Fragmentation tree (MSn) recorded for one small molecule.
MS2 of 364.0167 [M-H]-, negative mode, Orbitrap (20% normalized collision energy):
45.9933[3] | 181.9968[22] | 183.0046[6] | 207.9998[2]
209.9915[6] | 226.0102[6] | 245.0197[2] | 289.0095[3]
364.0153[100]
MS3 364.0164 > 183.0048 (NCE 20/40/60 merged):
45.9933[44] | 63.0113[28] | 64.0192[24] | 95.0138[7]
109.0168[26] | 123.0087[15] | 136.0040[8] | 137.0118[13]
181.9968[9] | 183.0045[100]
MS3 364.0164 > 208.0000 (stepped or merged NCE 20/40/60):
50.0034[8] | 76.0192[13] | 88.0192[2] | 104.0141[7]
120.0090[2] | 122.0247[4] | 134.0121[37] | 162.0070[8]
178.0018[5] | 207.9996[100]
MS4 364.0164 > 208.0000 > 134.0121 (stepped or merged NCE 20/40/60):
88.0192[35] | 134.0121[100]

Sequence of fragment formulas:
C12H6N5O9- -(C6H3N3O4)-> C6H3N2O5-
C12H6N5O9- -(C5H4N2O4)-> C7H2N3O5- -(CNO3)-> C6H2N2O2-
- Which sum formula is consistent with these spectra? C12H7N5O9
- What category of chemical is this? Benzenoids > Phenols > Nitrophenols
- Structure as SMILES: O=C(NN=Cc1ccc([N+](=O)[O-])o1)c1cc([N+](=O)[O-])cc([N+](=O)[O-])c1O
- Structure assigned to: Nifursol
